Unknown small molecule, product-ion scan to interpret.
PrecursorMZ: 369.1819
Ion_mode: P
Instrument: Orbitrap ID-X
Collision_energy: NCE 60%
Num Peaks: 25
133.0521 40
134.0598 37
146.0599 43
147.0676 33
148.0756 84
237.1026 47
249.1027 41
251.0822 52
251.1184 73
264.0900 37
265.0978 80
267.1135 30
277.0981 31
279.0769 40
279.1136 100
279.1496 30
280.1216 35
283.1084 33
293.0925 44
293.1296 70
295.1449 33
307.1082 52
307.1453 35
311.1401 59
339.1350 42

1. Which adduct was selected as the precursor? [M+H]+
2. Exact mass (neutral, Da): 368.1736
3. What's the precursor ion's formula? C21H25N2O4+
4. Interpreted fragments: 311.1401 C18H19N2O3+; 307.1082 C18H15N2O3+; 293.1296 C18H17N2O2+; 293.0925 C17H13N2O3+; 279.1136 C17H15N2O2+
5. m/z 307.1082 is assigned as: C18H15N2O3+
6. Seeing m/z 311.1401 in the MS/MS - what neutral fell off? C3H6O
7. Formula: C21H24N2O4
8. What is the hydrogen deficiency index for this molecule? 11
9. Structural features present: methoxy, benzene ring, pyrazole
10. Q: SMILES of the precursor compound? CCOc1ccc(-c2cn(C)nc2-c2cc(OC)c(OC)c(OC)c2)cc1
11. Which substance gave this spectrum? Tubulin inhibitor 1
